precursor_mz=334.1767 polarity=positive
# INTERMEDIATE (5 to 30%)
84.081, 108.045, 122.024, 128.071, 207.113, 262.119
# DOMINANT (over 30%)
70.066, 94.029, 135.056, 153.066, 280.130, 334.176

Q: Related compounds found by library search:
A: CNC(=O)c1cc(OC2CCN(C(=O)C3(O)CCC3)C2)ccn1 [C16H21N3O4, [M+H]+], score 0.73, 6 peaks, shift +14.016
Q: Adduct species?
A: [M+H]+
Q: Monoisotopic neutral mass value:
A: 333.1689
Q: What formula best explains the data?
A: C17H23N3O4
Q: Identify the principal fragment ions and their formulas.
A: 280.130 C13H18N3O4+, 153.066 C7H9N2O2+, 135.056 C7H7N2O+
Q: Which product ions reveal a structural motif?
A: 70.066 = pyrrolinium (proline/pyrrolidine immonium)
Q: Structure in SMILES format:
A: CNC(=O)c1cc(OC2CCN(C(=O)COCC3CC3)C2)ccn1
Q: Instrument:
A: Bruker timsTOF Pro 2
Q: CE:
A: stepped 20/40/60 eV
Q: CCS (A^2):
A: 174.1
